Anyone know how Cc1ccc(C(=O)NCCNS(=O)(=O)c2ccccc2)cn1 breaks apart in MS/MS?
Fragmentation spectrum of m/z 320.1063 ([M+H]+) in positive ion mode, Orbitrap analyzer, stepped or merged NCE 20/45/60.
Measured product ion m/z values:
65.0383 5
92.0491 41
93.0570 16
110.0598 11
120.0440 100
149.0706 3
163.0862 3
320.1061 86
